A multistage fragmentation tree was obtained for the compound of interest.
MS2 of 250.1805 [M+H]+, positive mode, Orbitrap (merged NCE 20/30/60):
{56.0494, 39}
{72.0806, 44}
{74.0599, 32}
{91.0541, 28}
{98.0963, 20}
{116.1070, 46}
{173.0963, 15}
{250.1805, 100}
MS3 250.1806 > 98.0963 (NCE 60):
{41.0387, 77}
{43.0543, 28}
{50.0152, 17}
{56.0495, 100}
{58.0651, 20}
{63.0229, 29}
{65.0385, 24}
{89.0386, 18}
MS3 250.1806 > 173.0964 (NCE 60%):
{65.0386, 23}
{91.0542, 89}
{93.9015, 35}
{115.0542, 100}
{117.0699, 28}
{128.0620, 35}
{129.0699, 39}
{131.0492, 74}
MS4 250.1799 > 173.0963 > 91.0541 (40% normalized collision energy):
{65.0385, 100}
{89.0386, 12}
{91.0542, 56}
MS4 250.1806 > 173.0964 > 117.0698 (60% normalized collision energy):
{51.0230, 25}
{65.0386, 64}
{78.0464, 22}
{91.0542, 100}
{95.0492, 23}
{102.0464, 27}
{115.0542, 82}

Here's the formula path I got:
C15H24NO2+ -(C9H12O2)-> C6H12N+
C15H24NO2+ -(C3H11NO)-> C12H13O+ -(C5H6O)-> C7H7+
C15H24NO2+ -(C3H11NO)-> C12H13O+ -(C3H4O)-> C9H9+
Which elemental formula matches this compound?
C15H23NO2
Give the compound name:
Alprenolol
Predicted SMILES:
C=CCc1ccccc1OCC(O)CNC(C)C
